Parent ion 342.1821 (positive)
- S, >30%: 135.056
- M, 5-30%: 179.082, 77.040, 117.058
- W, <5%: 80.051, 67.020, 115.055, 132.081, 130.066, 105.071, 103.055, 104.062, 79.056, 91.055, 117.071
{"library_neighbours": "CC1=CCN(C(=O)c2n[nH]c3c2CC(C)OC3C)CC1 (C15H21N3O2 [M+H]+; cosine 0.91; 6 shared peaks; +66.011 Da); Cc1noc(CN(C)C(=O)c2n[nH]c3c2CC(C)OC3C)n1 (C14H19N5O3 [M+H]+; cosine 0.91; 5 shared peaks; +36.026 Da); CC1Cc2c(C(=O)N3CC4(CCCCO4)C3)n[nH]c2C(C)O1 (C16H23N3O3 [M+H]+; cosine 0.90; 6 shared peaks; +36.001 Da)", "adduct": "[M+H]+", "formula": "C19H23N3O3", "fragments": "179.082 C9H11N2O2+; 135.056 C7H7N2O+; 77.040 C6H5+", "smiles": "O=C(c1n[nH]c2c1CC(C)OC2C)N1CC(OC)(c2ccccc2)C1", "instrument": "Bruker timsTOF Pro 2", "collision_energy": "60 eV", "ccs": "185.6"}
